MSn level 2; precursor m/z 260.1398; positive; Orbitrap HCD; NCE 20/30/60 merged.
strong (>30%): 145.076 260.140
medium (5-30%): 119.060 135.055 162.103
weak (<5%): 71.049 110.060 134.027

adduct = [M+H]+
formula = C14H17N3O2
smiles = c1cc(C)n2cc(CNC(=O)C3CCOC3)nc2c1
